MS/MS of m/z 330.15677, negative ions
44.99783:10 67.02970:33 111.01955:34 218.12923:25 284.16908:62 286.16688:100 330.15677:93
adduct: [M-H]-
neutral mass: 331.1644
formula: C16H21N5O3
fragments: 286.16688 C15H20N5O-, 218.12923 C12H16N3O-, 111.01955 C4H3N2O2-, 67.02970 C3H3N2-, 44.99783 CHO2-
neutral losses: CO2 (carbon dioxide) to 286.16688
smiles: CCCc1cc(C(=O)N2CCC(n3cc(C(=O)O)cn3)CC2)n[nH]1
instrument: Orbitrap ID-X
collision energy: NCE 20
